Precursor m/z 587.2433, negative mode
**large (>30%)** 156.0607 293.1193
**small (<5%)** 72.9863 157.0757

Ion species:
[2M-H]-
Q: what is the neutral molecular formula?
C12H18N6OS
Annotated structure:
CC(C)(C)c1nnc(NC(=O)Nc2cnn(CC)c2)s1
Compound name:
1-(5-tert-butyl-1,3,4-thiadiazol-2-yl)-3-(1-ethyl-1H-pyrazol-4-yl)urea
MS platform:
Bruker timsTOF Pro 2
Collision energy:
stepped 20/40/60 eV
CCS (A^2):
258.5
